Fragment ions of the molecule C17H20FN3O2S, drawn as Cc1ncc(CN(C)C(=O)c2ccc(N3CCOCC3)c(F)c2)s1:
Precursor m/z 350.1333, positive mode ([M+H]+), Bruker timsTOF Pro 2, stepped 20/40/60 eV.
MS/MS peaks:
109.0457:5[C7H6F+] 112.0224:19 136.0561:3[C8H7FN+] 164.0510:4[C9H7FNO+] 180.0825:5[C10H11FNO+] 208.0776:85[C11H11FNO2+] 239.1197:3[C12H16FN2O2+] 350.1334:100[C17H21FN3O2S+]
